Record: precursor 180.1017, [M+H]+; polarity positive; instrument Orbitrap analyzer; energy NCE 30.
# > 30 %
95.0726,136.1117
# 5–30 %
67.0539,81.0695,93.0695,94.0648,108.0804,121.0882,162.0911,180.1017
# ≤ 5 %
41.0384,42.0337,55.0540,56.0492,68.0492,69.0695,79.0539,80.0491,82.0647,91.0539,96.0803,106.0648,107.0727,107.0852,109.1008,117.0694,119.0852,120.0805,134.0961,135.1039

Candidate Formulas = C10H13NO2 (-1.1 ppm), C5H14ClN5 (+3.6 ppm)
Formula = C10H13NO2
Precursor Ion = C10H14NO2+
Neutral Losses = H2O (water) to 162.0911; CO2 (carbon dioxide) to 136.1117
Smiles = Cc1cc(C(=O)O)c(C)n1C1CC1
Name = 1-cyclopropyl-2,5-dimethyl-1H-pyrrole-3-carboxylic acid
